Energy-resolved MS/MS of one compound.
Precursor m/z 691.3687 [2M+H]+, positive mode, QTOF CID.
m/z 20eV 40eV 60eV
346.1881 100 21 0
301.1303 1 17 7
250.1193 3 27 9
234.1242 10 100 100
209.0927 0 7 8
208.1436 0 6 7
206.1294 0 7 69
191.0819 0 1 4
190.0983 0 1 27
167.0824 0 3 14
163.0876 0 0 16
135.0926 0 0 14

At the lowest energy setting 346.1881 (C17H24N5O3+) is the base peak; at the highest, 234.1242 (C12H16N3O2+) is.
- Formula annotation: C17H23N5O3
- Canonical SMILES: CCN1C(=O)CC(C(=O)Nc2c(C)noc2C)C1c1cnn(C)c1C
